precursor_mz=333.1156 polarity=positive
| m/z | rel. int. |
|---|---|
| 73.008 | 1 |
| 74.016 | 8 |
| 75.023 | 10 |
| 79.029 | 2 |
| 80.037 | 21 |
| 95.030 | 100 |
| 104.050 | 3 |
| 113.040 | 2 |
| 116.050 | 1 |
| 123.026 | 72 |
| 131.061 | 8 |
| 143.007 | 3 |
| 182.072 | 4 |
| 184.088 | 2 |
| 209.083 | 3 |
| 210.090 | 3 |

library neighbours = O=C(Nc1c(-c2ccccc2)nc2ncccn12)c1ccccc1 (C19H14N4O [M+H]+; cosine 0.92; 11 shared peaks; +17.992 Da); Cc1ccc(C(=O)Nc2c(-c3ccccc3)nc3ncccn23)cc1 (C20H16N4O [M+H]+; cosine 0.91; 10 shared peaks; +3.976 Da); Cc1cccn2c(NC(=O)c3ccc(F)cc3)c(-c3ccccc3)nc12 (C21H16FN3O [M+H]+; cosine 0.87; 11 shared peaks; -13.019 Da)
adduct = [M+H]+
candidate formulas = C19H13FN4O (+3.0 ppm), C8H19ClF2N8S (-8.1 ppm), C12H20ClF3N2O3 (-9.4 ppm); 74 CHNOPSFCl formulas within 10 ppm
formula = C19H13FN4O
fragments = 123.026 C7H4FO+, 95.030 C6H4F+, 75.023 C6H3+
smiles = O=C(Nc1c(-c2ccccc2)nc2ncccn12)c1ccc(F)cc1
instrument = Bruker timsTOF Pro 2
collision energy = 60 eV
ccs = 177.9
